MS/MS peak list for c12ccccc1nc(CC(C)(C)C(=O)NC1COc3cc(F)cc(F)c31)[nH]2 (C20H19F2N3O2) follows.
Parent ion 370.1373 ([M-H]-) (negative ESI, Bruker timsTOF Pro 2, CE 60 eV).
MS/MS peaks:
{"ms2": [[198.1033, 90, "C12H12N3-"], [171.0925, 99, "C11H11N2-"], [170.0420, 49, "C8H6F2NO-"], [154.0110, 35, "C7H2F2NO-"], [151.0196, 42], [143.0312, 999, "C7H5F2O-"], [142.0239, 84], [131.0612, 90, "C8H7N2-"], [130.0538, 295, "C8H6N2-"], [129.0158, 709, "C6H3F2O-"], [123.0252, 119, "C7H4FO-"], [109.0094, 35, "C6H2FO-"], [103.0196, 199], [95.0299, 32, "C6H4F-"], [89.0037, 152, "C6HO-"], [75.0244, 60, "C6H3-"]]}
